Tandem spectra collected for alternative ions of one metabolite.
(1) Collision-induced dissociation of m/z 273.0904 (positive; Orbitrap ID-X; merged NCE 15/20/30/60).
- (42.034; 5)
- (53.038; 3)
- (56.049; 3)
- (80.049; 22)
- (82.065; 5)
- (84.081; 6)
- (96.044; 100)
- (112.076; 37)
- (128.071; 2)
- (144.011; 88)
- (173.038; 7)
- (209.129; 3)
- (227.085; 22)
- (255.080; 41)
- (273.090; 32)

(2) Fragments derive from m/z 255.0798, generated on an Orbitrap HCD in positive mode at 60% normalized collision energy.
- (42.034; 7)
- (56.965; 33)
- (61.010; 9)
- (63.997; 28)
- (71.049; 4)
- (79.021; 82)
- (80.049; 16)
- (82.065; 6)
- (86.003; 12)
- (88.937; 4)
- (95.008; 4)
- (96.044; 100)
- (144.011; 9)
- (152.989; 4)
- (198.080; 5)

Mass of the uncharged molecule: 272.0831 from 273.0904 as [M+H]+, 272.0831 from 255.0798 as [M+H-H2O]+.
Formula	C11H16N2O4S
Fragments	from the [M+H-H2O]+ precursor, 144.011 C5H6NO2S+; 96.044 C5H6NO+; 82.065 C5H8N+; 80.049 C5H6N+; 42.034 C2H4N+
Smiles	Cn1ccc(S(=O)(=O)N2CCC(C(=O)O)CC2)c1
Name	1-[(1-methyl-1H-pyrrol-3-yl)sulfonyl]piperidine-4-carboxylic acid
